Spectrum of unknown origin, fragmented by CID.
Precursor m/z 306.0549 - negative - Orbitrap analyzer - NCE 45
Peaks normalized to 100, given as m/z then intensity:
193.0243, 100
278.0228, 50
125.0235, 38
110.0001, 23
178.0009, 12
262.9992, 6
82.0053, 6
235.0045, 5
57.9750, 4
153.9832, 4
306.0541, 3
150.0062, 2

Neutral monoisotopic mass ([M-H]-): 306.0549 + 1.0073 = 307.0622 Da
My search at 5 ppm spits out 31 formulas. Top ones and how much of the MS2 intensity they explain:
C10H17ClF3NO2S +0.4 ppm, 98%
C11H15F2N3OS2 -0.9 ppm, 96%
C9H17F3NO3PS +0.9 ppm, 78%
C13H13N3O4S -1.6 ppm, 100%
C8H16F3N3O2S2 -4.6 ppm, 94%
Of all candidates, C13H13N3O4S explains the product ions best (-1.6 ppm, RDBE 9).
Annotated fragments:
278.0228 C11H8N3O4S-, loss of ethylene (C2H4)
262.9992 C10H5N3O4S-, loss of C3H7
235.0045 C9H5N3O3S-, loss of C4H7O
125.0235 C6H5O3-, loss of C7H7N3OS
Bond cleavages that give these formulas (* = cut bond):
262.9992 *C(*)c1nnc(NC(=O)c2cc(=O)c(OC)co2)s1
125.0235 *c1cc(=O)c(OC)co1
All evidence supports C13H13N3O4S with the connectivity COc1coc(C(=O)Nc2nnc(C3CCC3)s2)cc1=O.
